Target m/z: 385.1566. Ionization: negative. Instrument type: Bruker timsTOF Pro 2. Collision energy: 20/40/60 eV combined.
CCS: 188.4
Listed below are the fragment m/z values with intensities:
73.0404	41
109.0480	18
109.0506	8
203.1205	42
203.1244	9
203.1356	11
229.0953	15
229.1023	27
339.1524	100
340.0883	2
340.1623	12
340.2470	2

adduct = [M+HCOO]-
neutral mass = 340.1587
precursor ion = C21H22FN2O4-
fragments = 340.1623 C20H21FN2O2-; 339.1524 C20H20FN2O2-; 73.0404 C2H5N2O-
neutral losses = CH2O2 (formic acid from the adduct) to 339.1524
formula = C20H21FN2O2
rdbe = 11
groups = amide, benzene ring, aryl fluoride
smiles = O=C(Cc1cccc(F)c1)NCC(=O)NC1CCCc2ccccc21
